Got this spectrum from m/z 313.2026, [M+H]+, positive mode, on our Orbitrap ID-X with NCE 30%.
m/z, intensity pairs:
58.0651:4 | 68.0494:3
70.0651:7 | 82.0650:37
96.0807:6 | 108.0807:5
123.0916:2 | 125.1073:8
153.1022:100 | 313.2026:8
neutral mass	312.1950
precursor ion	C18H25N4O+
fragments	153.1022 C8H13N2O+, 125.1073 C7H13N2+, 108.0807 C7H10N+, 96.0807 C6H10N+, 82.0650 C5H8N+, 70.0651 C4H8N+, 58.0651 C3H8N+
formula	C18H24N4O
rdbe	9
groups	lactam, tertiary amine, benzene ring, imidazole
smiles	CC(C)c1nc2ccccc2n1C1CN(C2CCCNC2=O)C1
